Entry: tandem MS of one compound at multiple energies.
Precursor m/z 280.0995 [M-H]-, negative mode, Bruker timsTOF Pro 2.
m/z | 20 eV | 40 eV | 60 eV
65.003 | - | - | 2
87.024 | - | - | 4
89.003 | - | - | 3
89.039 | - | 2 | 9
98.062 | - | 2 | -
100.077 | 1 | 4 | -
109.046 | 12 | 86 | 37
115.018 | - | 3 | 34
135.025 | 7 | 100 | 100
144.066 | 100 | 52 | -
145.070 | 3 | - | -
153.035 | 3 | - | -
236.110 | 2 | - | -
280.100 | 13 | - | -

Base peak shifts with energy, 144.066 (C6H10NO3-) first, then 135.025 (C8H4FO-) at the top of the ramp.
{"fragments": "144.066 C6H10NO3-; 135.025 C8H4FO-; 115.018 C8H3O-; 109.046 C7H6F-", "formula": "C14H16FNO4", "smiles": "O=C(O)CC1CN(C(=O)Cc2cccc(F)c2)CCO1", "name": "2-{4-[2-(3-fluorophenyl)acetyl]morpholin-2-yl}acetic acid"}
